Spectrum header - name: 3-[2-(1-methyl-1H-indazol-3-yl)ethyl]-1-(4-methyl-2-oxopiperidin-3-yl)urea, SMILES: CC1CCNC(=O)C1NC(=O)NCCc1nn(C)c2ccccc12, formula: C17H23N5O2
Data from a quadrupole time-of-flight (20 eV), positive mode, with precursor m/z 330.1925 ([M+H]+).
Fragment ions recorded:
# Abundant (>30%)
129.1029 [C6H13N2O+] 202.0980 [C11H12N3O+]
# Less abundant (5-30%)
312.1829 [C17H22N5O+] 84.0817 [C5H10N+] 176.1189 [C10H14N3+] 330.1933 [C17H24N5O2+]
# Low abundance (<5%)
159.0924 [C10H11N2+]
